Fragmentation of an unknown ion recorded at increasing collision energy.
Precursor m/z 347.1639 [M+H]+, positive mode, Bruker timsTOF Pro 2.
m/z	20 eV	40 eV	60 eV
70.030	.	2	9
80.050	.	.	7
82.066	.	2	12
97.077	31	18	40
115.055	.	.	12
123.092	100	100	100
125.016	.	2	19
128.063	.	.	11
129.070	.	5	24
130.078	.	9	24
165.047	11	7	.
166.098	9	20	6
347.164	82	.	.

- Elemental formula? C18H23ClN4O
- What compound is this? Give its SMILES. Cc1nn(C)cc1C(C)NC(=O)NC(c1ccc(Cl)cc1)C1CC1
